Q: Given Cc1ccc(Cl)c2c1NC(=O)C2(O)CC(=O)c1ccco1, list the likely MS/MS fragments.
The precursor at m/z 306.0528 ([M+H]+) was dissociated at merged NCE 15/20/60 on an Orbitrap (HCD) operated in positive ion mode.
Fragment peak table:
[
• 95.0123 <100>
• 95.0487 <8>
• 288.0422 <8>
]
